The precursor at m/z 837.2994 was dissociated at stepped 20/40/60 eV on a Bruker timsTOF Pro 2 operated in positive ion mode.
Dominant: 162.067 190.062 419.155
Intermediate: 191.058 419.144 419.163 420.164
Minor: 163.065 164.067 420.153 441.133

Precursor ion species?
[2M+H]+
Theoretical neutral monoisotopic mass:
418.1463
Elemental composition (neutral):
C23H22N4O2S
Precursor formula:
C46H45N8O4S2+
RDBE:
15
What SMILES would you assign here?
Cc1ccc(Sc2ccc(NC(=O)Cc3c(C)[nH]c4ccnn4c3=O)cc2)c(C)c1
